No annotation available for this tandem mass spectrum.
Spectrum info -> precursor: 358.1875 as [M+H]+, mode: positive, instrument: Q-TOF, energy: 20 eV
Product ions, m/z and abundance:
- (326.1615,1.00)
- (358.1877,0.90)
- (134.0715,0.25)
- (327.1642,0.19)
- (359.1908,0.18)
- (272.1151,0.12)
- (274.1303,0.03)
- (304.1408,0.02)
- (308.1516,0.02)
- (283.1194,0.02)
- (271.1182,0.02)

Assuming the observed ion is [M+H]+, M is 358.1875 - 1.0073 = 357.1802 Da.
Considering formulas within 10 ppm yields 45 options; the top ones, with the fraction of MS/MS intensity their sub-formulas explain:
C18H23N5O3 +0.4 ppm, 78%
C10H25ClFN9O2 -0.4 ppm, 65%
C10H27N7O5S +2.2 ppm, 65%
C13H24ClN9O +2.8 ppm, 78%
Rather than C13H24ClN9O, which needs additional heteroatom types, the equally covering C18H23N5O3 is selected (+0.4 ppm, RDBE 10).
Observed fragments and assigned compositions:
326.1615 C17H20N5O2+, loss of methanol (CH4O)
274.1303 C13H16N5O2+, loss of C5H8O
272.1151 C13H14N5O2+, loss of C5H10O
134.0715 C7H8N3+, loss of C11H16N2O3
Matched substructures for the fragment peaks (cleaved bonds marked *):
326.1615 *Cc1nc2n(n1)CC(NC(=O)c1ccnc(OC3CCC3)c1)CC2
134.0715 *Cc1nc2n(n1)CC(*)CC2
With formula C18H23N5O3, the structure that explains the spectrum is COCc1nc2n(n1)CC(NC(=O)c1ccnc(OC3CCC3)c1)CC2.
Positional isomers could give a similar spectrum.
